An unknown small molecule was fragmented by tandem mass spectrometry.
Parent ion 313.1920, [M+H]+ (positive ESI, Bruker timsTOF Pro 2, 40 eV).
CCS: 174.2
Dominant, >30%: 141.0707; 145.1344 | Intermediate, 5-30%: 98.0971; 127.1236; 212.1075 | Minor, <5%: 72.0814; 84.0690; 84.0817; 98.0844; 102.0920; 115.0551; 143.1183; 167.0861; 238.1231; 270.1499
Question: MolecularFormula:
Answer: C19H24N2O2
Question: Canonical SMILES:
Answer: CC(O)CN1CCN(C(=O)Cc2ccc3ccccc3c2)CC1
